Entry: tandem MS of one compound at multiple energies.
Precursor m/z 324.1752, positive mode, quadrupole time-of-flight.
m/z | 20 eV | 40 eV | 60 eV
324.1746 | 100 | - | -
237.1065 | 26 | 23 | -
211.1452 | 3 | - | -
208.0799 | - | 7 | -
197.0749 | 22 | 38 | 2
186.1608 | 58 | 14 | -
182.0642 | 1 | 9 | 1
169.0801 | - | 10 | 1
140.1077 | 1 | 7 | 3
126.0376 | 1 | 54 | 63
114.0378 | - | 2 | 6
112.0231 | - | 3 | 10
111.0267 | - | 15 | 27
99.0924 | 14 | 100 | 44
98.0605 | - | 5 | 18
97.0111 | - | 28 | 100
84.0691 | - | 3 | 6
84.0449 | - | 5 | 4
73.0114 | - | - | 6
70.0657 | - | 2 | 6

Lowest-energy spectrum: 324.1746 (C16H26N3O2S+) on top. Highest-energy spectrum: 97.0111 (C5H5S+) on top.
Question: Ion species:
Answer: [M+H]+
Question: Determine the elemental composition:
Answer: C16H25N3O2S
Question: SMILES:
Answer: CC(C)NC(=O)CN1CCN(C(=O)CCc2ccsc2)CC1
